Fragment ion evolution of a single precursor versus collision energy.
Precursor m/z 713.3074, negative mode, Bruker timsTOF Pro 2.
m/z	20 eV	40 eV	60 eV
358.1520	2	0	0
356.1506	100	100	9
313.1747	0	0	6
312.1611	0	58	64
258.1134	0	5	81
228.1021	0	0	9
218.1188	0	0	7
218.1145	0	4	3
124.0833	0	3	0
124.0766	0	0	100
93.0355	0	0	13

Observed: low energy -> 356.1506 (C20H22NO5-) base peak; high energy -> 124.0766 (C7H10NO-) base peak.
Adduct: [2M-H]-
Fragments: 356.1506 C20H22NO5-, 312.1611 C19H22NO3-, 258.1134 C15H16NO3-, 124.0766 C7H10NO-, 93.0355 C6H5O-
Formula: C20H23NO5
Smiles: Cc1oc(CN(C)C(=O)C2CCCOC2c2ccccc2)cc1C(=O)O
